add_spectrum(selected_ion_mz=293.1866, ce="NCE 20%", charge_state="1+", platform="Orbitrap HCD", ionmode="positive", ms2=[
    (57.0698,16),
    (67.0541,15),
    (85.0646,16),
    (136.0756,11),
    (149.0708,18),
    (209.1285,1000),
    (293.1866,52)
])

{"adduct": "[M+H]+", "formula": "C16H24N2O3", "fragments": "209.1285 C11H17N2O2+", "groups": "amide; pyridine", "smiles": "CC(C)(C)C(=O)NCc1ccnc(OC2CCOCC2)c1"}
